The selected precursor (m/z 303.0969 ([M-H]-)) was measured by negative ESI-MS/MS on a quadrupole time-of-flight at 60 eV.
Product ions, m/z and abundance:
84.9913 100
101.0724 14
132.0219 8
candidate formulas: C10H16F4N2O4 (-1.5 ppm), C13H15F3N2O3 (+2.3 ppm), C10H17ClN6O3 (-2.9 ppm), C11H12F4N6 (-5.9 ppm); 47 CHNOPSFCl formulas within 10 ppm
formula: C13H15F3N2O3
groups: amide; benzene ring; trifluoromethyl
name: 2-methyl-2-{2-[4-(trifluoromethoxy)phenyl]acetamido}propanamide
smiles: CC(C)(NC(=O)Cc1ccc(OC(F)(F)F)cc1)C(N)=O
